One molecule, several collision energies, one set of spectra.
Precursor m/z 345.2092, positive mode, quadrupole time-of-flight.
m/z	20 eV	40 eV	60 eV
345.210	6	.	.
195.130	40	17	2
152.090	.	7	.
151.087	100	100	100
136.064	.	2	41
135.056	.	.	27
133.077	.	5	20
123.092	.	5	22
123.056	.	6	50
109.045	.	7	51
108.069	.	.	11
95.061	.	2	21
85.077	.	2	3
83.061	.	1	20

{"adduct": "[M+H]+", "fragments": "195.130 C11H16FN2+, 151.087 C8H11N2O+, 136.064 C7H8N2O+, 135.056 C7H7N2O+, 123.056 C6H7N2O+, 109.045 C7H6F+, 83.061 C4H7N2+", "formula": "C19H25FN4O", "smiles": "Cc1n[nH]c(C(C)C)c1C(=O)N1CCN(Cc2cccc(F)c2)CC1"}
